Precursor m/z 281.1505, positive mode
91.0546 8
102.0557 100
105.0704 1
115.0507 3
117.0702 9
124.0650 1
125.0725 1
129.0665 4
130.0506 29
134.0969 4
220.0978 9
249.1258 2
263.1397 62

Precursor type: [M+H]+. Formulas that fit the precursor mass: C11H21FN2O5 (-0.8 ppm), C13H25ClO4 (-3.3 ppm), C14H20N2O4 (+3.3 ppm), C8H21N6O3P (+7.0 ppm), C14H21ClN4 (-8.0 ppm); 19 CHNOPSFCl formulas within 10 ppm. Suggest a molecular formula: C14H20N2O4. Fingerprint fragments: 91.0546 = benzyl/tropylium. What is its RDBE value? 6. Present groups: amide, alcohol, methoxy, carbamate, benzene ring. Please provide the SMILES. COC(=O)N(C)CC(=O)NC(CO)Cc1ccccc1. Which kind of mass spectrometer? Bruker timsTOF Pro 2. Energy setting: 20 eV.
